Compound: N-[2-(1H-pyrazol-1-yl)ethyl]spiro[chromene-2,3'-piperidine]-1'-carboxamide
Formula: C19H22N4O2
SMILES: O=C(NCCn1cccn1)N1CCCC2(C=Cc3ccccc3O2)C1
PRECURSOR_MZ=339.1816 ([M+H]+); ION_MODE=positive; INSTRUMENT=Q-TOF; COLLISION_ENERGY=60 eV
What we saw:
91.0553;29  95.0617;100  107.0504;39  109.0895;24  128.0624;24  129.0704;32  131.0507;76  138.0669;82  157.0698;50  172.0767;72  200.1077;39  202.1233;25
Collision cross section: 177.1
